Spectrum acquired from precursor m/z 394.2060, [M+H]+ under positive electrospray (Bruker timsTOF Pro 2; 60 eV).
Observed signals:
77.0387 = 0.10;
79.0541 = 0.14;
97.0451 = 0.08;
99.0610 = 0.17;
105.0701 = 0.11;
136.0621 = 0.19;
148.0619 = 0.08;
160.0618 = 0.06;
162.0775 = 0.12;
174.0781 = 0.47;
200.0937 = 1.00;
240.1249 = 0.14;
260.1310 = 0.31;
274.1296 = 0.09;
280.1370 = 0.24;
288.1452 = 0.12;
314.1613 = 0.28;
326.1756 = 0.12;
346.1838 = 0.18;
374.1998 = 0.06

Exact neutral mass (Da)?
393.1976
State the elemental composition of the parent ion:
C19H26F2N5O2+
Annotate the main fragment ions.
346.1838 C18H22F2N5+, 314.1613 C16H20N5O2+, 280.1370 C13H16F2N5+, 260.1310 C13H15FN5+, 240.1249 C13H14N5+, 136.0621 C5H6N5+, 99.0610 C6H8F+, 79.0541 C6H7+
Can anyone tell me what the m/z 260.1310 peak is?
C13H15FN5+
Interpret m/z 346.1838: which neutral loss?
CH4O2
Which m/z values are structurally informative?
136.0621 = protonated adenine
Give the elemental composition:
C19H25F2N5O2
Anyone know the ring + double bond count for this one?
9
Substructures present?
alcohol, aniline nitrogen, piperidine, imidazole, pyrimidine
What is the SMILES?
OC1(Cn2cnc3c(N4C5CCCC4CC(F)(F)C5)ncnc32)CCOCC1
